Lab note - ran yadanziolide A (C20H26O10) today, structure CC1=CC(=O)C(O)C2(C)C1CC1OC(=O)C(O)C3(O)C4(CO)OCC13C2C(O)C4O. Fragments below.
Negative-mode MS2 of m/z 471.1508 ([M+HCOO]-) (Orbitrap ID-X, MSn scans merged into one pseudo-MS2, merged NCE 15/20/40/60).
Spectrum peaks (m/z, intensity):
71.0133 6 C3H3O2-
107.0497 5 C7H7O-
135.0445 5 C8H7O2-
137.0602 23 C8H9O2-
149.0601 5 C9H9O2-
211.1119 4
239.1069 6
253.1227 7
257.1175 8 C16H17O3-
269.1175 7
285.1125 11 C17H17O4-
287.1284 11 C17H19O4-
377.1235 9 C19H21O8-
389.1236 9 C20H21O8-
407.1341 100 C20H23O9-
425.1448 13 C20H25O10-
